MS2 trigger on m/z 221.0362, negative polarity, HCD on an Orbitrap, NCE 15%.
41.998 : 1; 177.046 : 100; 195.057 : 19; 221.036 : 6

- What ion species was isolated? [M-H]-
- Which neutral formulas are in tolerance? C6H6N8S (-0.6 ppm), C5H8ClFN6O (+1.2 ppm), C8H9F3N2S (-1.7 ppm), C13H6N2O2 (+2.5 ppm), C10H7FN2O3 (-2.7 ppm); 9 CHNOPSFCl formulas within 5 ppm
- What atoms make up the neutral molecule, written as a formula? C10H7FN2O3
- Connectivity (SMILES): O=C(O)Cn1cnc2ccc(F)cc2c1=O
